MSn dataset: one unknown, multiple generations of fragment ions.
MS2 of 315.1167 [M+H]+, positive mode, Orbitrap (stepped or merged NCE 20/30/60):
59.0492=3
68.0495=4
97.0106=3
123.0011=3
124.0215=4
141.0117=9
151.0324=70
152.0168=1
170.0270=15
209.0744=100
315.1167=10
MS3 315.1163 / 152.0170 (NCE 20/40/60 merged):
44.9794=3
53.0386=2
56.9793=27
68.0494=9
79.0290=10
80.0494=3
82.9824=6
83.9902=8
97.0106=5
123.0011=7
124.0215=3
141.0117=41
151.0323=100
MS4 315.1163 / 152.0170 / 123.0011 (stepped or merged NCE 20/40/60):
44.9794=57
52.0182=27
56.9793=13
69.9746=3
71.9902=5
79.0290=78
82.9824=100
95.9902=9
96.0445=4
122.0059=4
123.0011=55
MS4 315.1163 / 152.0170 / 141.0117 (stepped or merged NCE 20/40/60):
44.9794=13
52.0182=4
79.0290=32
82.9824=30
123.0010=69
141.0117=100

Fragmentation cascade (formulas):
C17H19N2O2S+, minus C10H13NO gives C7H6NOS+
1. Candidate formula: C17H18N2O2S
2. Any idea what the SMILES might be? c12ccccc1CN(C(=O)c1csc(C3CC3)n1)C(C)CO2
